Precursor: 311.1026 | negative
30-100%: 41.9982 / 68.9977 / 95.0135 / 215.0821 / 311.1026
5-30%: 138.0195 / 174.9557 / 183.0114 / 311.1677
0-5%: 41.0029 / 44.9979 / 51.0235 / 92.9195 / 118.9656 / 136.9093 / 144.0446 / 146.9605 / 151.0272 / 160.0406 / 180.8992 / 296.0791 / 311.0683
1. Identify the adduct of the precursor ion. [M-H]-
2. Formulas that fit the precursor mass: C17H16N2O4 (-3.6 ppm), C6H17F4N6O2P (+3.9 ppm), C10H21N2O7P (+4.0 ppm), C8H18FN6O4P (-4.0 ppm); 27 CHNOPSFCl formulas within 5 ppm
3. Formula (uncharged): C17H16N2O4
4. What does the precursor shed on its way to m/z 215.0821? C5H4O2
5. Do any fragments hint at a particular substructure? 41.9982 = cyanate
6. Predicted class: Organoheterocyclic compounds > Indoles and derivatives > Indoles
7. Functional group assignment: amide, methoxy, benzene ring, indole
8. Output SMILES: COc1ccc2[nH]cc(CCNC(=O)c3cc(=O)cco3)c2c1
9. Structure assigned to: Piromelatine
10. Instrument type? Orbitrap ID-X
11. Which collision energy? stepped or merged NCE 20/30/60
